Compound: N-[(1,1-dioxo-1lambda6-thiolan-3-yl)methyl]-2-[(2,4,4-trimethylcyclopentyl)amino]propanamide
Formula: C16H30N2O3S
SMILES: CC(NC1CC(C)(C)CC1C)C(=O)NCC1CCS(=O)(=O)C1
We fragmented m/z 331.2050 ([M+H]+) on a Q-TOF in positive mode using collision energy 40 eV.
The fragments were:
>30%: 69.0704, 150.0586, 154.1593
5-30%: 111.1171, 133.0320, 221.0959
<5%: 204.0692, 331.2059
CCS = 179.6
